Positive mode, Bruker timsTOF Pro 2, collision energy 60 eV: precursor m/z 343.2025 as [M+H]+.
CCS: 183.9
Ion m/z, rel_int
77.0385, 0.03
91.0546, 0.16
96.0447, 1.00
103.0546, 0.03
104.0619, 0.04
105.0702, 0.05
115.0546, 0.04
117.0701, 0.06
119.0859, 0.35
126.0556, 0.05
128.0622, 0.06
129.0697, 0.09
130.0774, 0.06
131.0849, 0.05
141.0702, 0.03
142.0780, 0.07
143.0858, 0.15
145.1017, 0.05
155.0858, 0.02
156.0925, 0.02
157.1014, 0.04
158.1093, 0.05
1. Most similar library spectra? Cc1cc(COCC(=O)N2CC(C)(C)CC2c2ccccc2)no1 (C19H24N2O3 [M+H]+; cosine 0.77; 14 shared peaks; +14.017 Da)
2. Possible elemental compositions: C20H26N2O3 (+2.6 ppm), C18H23FN6 (-4.7 ppm), C13H23FN8O2 (+7.1 ppm); 39 CHNOPSFCl formulas within 10 ppm
3. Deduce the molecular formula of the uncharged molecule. C20H26N2O3
4. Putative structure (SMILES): Cc1cc(COCC(=O)N2CCCCC2c2cccc(C)c2C)no1
